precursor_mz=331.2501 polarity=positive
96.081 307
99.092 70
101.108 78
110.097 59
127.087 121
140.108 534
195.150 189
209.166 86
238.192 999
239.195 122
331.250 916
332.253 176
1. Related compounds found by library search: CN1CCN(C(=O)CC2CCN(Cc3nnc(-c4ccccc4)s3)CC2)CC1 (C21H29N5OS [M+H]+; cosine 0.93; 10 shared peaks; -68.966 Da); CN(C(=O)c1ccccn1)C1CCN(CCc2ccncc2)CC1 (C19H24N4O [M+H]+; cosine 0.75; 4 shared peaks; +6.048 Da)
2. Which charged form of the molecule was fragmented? [M+H]+
3. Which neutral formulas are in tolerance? C19H30N4O (+2.6 ppm), C18H34O5 (+6.7 ppm), C16H34N4OS (-7.6 ppm); 10 CHNOPSFCl formulas within 10 ppm
4. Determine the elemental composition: C19H30N4O
5. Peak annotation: 238.192 C13H24N3O+; 209.166 C12H21N2O+; 195.150 C11H19N2O+; 140.108 C8H14NO+; 127.087 C6H11N2O+; 101.108 C5H13N2+; 99.092 C5H11N2+; 96.081 C6H10N+
6. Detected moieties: amide; tertiary amine; pyridine; piperidine; piperazine
7. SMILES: CN1CCN(C(=O)CC2CCN(CCc3ccccn3)CC2)CC1
8. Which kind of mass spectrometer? Bruker timsTOF Pro 2
9. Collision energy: stepped 20/40/60 eV
10. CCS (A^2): 186.2
